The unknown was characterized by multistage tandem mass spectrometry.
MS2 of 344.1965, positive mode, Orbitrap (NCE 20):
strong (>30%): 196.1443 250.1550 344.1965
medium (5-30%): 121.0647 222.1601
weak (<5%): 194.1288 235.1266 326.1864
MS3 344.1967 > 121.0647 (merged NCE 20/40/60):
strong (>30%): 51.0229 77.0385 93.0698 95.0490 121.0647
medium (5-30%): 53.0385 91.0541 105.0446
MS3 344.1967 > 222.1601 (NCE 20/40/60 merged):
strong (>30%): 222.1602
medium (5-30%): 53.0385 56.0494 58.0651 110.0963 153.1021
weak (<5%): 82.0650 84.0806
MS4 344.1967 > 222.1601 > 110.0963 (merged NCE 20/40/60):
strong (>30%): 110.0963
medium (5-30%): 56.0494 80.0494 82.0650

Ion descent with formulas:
C19H26N3O3+ -(C11H17N3O2)-> C8H9O+
C19H26N3O3+ -(C7H6O2)-> C12H20N3O+ -(C5H8N2O)-> C7H12N+
- Note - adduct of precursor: [M+H]+
- what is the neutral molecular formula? C19H25N3O3
- SMILES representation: CC(Oc1ccccc1)C(=O)N1CCC(c2nnc(C(C)C)o2)CC1
